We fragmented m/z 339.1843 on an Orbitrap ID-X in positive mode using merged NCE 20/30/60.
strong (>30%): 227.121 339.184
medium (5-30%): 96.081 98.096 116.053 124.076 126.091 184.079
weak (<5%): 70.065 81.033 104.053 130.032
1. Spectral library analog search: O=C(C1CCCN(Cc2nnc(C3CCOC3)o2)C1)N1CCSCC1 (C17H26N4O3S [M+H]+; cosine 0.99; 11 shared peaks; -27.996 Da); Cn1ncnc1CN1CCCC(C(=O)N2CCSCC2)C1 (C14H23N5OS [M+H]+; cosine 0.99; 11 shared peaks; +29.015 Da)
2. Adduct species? [M+H]+
3. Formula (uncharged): C16H26N4O2S
4. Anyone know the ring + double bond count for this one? 6
5. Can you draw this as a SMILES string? CC(C)c1noc(CN2CCCC(C(=O)N3CCSCC3)C2)n1
